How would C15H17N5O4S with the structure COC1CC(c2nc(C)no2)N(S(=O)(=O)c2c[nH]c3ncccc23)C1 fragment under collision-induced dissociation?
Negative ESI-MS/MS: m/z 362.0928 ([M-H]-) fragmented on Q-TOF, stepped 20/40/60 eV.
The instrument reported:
tall: 362.094, 180.000, 117.045, 116.037
medium: 278.060, 132.033, 115.030
short: 246.034
CCS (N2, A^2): 178.9
